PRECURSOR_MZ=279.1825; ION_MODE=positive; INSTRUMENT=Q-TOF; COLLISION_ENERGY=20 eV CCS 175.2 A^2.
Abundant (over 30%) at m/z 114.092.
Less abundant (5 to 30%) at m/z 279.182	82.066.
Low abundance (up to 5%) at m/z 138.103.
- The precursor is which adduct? [M+H]+
- Formula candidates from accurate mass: C12H27N2O3P (-2.5 ppm), C14H22N4O2 (+3.4 ppm), C14H30OS2 (+5.1 ppm); 9 CHNOPSFCl formulas within 10 ppm
- Which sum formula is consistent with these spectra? C14H22N4O2
- Translate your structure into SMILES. COC1CC(C(=O)Nc2cnc(C(C)C)nc2)N(C)C1
